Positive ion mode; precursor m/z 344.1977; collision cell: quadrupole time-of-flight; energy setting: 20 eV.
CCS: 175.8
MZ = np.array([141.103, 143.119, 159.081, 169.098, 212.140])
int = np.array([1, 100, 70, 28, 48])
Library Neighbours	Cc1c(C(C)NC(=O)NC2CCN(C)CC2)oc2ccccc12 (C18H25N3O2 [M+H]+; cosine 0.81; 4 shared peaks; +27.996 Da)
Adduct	[M+H]+
Candidate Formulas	C14H28F3N3OS (-0.3 ppm), C19H25N3O3 (+2.4 ppm), C14H26ClN7O (+4.9 ppm); 39 CHNOPSFCl formulas within 10 ppm
Formula	C19H25N3O3
Precursor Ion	C19H26N3O3+
Groups	tertiary amine, urea, benzene ring, piperazine, morpholine, furan
Smiles	Cc1c(C(C)NC(=O)N2CCN3CCOCC3C2)oc2ccccc12
